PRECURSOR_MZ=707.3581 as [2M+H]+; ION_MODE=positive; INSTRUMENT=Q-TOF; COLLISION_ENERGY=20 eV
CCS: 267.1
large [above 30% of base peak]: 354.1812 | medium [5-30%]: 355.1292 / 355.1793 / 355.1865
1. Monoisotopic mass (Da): 353.1739
2. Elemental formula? C20H23N3O3
3. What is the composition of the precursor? C40H47N6O6+
4. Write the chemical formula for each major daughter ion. 354.1812 C20H24N3O3+
